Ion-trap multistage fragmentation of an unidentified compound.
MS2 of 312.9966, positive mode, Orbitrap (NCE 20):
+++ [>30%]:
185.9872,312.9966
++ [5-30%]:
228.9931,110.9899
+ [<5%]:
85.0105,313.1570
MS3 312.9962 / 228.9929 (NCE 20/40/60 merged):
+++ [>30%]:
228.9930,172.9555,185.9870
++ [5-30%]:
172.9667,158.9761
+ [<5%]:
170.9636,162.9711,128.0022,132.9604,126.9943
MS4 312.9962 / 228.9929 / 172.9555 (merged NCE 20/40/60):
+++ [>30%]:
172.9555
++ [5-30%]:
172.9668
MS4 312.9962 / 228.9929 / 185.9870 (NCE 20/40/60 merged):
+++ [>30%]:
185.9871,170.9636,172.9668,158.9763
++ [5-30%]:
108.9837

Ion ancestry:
C13H11Cl2N2OS+, minus C4H4S gives C9H7Cl2N2O+, minus C2H4N2 gives C7H3Cl2O+
C13H11Cl2N2OS+, minus C4H4S gives C9H7Cl2N2O+, minus CHNO gives C8H6Cl2N+
adduct	[M+H]+
formula	C13H10Cl2N2OS
smiles	s1cccc1C(=O)NN=C(C)c1cc(Cl)ccc1Cl
